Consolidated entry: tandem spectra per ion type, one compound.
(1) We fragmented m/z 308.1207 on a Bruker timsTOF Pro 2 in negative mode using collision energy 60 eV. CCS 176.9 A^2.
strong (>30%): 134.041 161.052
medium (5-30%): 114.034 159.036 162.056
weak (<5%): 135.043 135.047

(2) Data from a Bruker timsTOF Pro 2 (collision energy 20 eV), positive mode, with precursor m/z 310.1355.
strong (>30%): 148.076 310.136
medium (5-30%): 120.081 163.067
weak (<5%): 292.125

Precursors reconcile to 309.1280 from 308.1207 as [M-H]-, 309.1282 from 310.1355 as [M+H]+.
Q: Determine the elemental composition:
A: C18H16FN3O
Q: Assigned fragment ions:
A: from the [M-H]- precursor, 161.052 C9H6FN2-, 159.036 C9H4FN2-
Q: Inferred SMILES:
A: O=C(CCCc1ccccn1)Nc1cnc2c(F)cccc2c1
